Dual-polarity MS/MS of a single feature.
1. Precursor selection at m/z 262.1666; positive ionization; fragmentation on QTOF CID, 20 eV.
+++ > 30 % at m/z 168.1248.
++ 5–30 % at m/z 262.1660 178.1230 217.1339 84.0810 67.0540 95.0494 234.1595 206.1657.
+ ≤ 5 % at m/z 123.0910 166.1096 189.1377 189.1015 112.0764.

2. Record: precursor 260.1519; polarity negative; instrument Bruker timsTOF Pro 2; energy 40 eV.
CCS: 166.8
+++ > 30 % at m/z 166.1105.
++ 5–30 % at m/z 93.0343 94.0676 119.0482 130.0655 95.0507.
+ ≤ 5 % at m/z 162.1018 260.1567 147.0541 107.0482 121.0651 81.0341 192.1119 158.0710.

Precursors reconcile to 261.1593 from 262.1666 as [M+H]+, 261.1592 from 260.1519 as [M-H]-.
Question: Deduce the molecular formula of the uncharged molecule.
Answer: C13H19N5O
Question: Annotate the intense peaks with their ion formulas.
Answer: from the [M-H]- precursor, 166.1105 C7H12N5-, 130.0655 C9H8N-, 119.0482 C8H7O-, 94.0676 C6H8N-, 93.0343 C6H5O-
Question: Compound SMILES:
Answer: O=C(C1CC12CC2)N1CCCCC1Cc1nn[nH]n1
